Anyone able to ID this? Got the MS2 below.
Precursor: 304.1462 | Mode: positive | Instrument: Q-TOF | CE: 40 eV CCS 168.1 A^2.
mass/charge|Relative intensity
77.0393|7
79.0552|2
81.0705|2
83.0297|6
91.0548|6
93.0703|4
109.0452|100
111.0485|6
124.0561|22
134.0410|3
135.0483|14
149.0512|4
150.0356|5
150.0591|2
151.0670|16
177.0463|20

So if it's [M+H]+, the molecule itself is 304.1462 - 1.0073 = 303.1389 Da.
28 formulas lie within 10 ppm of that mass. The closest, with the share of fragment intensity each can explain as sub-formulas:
C9H18FN9S -0.2 ppm, 82%
C16H18FN3O2 +2.0 ppm, 94%
C11H19ClFN7 +4.9 ppm, 83%
C9H15F2N9O +7.1 ppm, 85%
C11H16F3N7 -9.9 ppm, 82%
Most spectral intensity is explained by C16H18FN3O2; it sits at +2.0 ppm with RDBE 9.
Fragment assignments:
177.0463 C9H6FN2O+, loss of C7H13NO
151.0670 C8H8FN2+, loss of C8H11NO2
149.0512 C8H6FN2+, loss of C8H13NO2
109.0452 C7H6F+, loss of C9H13N3O2; fluorobenzyl
93.0703 C7H9+, loss of C9H10FN3O2
Bond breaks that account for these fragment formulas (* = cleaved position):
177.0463 *c1nc(Cc2ccc(F)cc2)no1
109.0452 *Cc1ccc(F)cc1
93.0703 *Cc1ccc(*)cc1
The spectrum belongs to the C16H18FN3O2 compound Fc1ccc(Cc2noc(NC3CCOC3C3CC3)n2)cc1.
